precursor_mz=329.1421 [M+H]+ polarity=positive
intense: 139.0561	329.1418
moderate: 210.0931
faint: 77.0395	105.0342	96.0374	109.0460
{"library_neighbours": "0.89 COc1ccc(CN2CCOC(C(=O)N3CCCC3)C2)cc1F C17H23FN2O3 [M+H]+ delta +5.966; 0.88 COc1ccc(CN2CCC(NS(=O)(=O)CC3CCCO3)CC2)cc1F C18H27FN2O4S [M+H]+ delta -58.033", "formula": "C17H17FN4O2", "fragments": "210.0931 C11H13FNO2+, 139.0561 C8H8FO+", "diagnostic_ions": "109.0460 = fluorobenzyl", "name": "2-(1H-1,2,3-benzotriazol-1-yl)-N-[(3-fluoro-4-methoxyphenyl)methyl]-N-methylacetamide", "smiles": "COc1ccc(CN(C)C(=O)Cn2nnc3ccccc32)cc1F", "instrument": "Bruker timsTOF Pro 2", "collision_energy": "stepped 20/40/60 eV"}
